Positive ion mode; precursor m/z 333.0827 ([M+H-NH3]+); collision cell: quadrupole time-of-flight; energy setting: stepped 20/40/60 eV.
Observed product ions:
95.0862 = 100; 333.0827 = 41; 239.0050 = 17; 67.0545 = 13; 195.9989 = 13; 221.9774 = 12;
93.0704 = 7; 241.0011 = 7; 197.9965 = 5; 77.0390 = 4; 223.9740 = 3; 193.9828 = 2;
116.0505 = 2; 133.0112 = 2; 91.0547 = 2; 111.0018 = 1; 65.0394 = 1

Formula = C17H20ClN3OS
Groups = amide, primary amine, benzene ring, aryl chloride
Smiles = c1(-c2ccc(Cl)cc2)cc(C(=O)NC2CCC(C)(N)CC2)sn1
